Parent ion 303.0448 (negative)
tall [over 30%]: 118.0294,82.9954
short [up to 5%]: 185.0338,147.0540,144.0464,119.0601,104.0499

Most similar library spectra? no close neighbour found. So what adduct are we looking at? [M-H]-. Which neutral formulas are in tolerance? C14H12N2O4S (+1.0 ppm), C7H18ClN4O3PS (-1.6 ppm), C11H10F6O3 (-4.4 ppm), C8H15Cl2FN4O3 (+5.1 ppm), C12H11F3N2O2S (+9.0 ppm); 70 CHNOPSFCl formulas within 10 ppm. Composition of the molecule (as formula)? C14H12N2O4S. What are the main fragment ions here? 118.0294 C7H4NO-; 82.9954 C4H3S-. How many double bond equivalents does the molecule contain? 10. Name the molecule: 2-{[4-(thiophene-2-amido)phenyl]formamido}acetic acid. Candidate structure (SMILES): c1ccsc1C(=O)Nc1ccc(C(=O)NCC(=O)O)cc1. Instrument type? Bruker timsTOF Pro 2. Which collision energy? 60 eV. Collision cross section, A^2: 182.7.
